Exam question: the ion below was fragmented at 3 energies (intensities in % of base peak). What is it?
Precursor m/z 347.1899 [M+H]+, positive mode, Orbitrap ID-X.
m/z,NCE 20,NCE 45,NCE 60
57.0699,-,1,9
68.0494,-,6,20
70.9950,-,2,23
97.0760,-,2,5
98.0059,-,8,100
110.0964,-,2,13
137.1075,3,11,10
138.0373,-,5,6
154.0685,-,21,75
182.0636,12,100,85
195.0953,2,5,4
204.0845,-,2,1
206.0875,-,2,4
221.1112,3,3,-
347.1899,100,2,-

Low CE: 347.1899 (C18H27N4OS+) most intense. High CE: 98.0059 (C4H4NS+) most intense.
- Which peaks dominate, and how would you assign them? 182.0636 C9H12NOS+, 154.0685 C8H12NS+, 137.1075 C8H13N2+, 98.0059 C4H4NS+
- Provide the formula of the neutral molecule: C18H26N4OS
- SMILES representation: Cc1nc(C(C)(C)C)sc1C(=O)N(C)Cc1cnc(C(C)C)nc1
